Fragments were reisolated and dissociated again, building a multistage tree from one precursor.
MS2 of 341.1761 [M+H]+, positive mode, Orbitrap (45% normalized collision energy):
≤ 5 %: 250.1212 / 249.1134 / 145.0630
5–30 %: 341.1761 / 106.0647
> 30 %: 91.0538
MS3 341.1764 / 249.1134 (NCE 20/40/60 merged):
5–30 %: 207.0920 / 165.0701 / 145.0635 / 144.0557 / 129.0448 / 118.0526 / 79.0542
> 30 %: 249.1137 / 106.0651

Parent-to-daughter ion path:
C22H21N4+, minus C7H8 gives C15H13N4+
formula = C22H20N4
class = Benzodiazines
name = DBeQ
smiles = c1ccc(CNc2nc(NCc3ccccc3)c3ccccc3n2)cc1
